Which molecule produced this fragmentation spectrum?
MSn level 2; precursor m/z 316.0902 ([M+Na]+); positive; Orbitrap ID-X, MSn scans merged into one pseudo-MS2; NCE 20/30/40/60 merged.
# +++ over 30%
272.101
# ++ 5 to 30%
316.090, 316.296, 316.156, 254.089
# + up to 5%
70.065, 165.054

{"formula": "C13H15N3O5", "groups": "carboxylic acid; amide; benzene ring", "name": "3-[[1-(2-carbamoylanilino)-1-oxopropan-2-yl]amino]-3-oxopropanoic acid", "smiles": "CC(NC(=O)CC(=O)O)C(=O)Nc1ccccc1C(N)=O", "reported_from": "Penicillium chrysogenum"}
